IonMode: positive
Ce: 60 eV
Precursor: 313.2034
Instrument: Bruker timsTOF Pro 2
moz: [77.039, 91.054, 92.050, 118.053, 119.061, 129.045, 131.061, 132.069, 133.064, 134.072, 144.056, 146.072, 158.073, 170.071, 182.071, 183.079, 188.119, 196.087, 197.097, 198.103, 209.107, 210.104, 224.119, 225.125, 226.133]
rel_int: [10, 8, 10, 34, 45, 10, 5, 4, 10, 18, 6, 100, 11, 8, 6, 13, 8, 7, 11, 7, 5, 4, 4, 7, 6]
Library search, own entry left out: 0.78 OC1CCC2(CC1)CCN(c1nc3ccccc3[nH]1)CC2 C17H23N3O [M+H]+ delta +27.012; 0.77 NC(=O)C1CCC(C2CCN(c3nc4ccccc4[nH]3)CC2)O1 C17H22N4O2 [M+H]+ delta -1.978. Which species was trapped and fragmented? [M+H]+. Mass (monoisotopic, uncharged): 312.1950. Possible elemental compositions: C8H25FN10S (-2.3 ppm), C18H24N4O (+3.6 ppm), C13H30FN2O3P (-5.4 ppm), C17H28O5 (+7.8 ppm), C11H21FN10 (+8.5 ppm); 18 CHNOPSFCl formulas within 10 ppm. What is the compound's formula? C18H24N4O. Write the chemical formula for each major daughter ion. 146.072 C8H8N3+; 119.061 C7H7N2+; 118.053 C7H6N2+. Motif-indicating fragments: 77.039 = phenyl. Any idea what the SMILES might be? CCCn1c(NC(=O)C2NCC23CCCC3)nc2ccccc21.
